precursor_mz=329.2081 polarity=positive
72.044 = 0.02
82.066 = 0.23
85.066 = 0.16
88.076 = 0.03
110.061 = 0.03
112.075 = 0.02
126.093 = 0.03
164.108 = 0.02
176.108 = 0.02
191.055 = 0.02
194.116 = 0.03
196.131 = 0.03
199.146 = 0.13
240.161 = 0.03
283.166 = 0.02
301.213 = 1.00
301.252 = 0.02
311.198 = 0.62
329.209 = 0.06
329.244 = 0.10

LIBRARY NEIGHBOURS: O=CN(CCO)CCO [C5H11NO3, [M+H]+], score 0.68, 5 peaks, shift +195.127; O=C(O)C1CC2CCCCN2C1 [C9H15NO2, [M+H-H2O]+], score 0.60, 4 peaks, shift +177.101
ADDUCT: [M+H]+
CANDIDATE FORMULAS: C17H24N6O (-1.0 ppm), C16H28N2O5 (+3.1 ppm), C15H29N4O2P (-6.1 ppm); 25 CHNOPSFCl formulas within 10 ppm
FORMULA: C17H24N6O
NEUTRAL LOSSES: H2O (water) to 311.198; CO (carbon monoxide) to 301.213
GROUPS: tertiary amine; urea; pyridine; piperidine; pyrazole
SMILES: CN(C)C1CCN(C(=O)Nc2cnn(Cc3ccccn3)c2)CC1
NAME: 4-(dimethylamino)-N-{1-[(pyridin-2-yl)methyl]-1H-pyrazol-4-yl}piperidine-1-carboxamide
INSTRUMENT: Bruker timsTOF Pro 2
COLLISION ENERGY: stepped 20/40/60 eV
CCS: 177.9
